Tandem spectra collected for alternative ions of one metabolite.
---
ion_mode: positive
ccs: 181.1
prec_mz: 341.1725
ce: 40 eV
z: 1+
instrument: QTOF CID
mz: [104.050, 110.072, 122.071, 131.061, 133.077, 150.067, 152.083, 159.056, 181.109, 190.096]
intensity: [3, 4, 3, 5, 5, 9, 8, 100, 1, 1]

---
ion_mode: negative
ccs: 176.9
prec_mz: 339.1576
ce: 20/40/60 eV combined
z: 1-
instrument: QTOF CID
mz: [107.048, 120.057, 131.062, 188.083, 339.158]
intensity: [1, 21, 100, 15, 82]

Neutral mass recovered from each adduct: 340.1652 from 341.1725 as [M+H]+, 340.1649 from 339.1576 as [M-H]-.
Neutral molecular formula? C17H20N6O2
For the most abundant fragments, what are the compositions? from the [M+H]+ precursor, 159.056 C9H7N2O+, 152.083 C7H10N3O+, 150.067 C7H8N3O+, 133.077 C8H9N2+, 131.061 C8H7N2+
Which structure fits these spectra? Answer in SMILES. Cc1ccc2ncc(C(=O)N(C)CC3OCCC3c3ncn[nH]3)n2c1
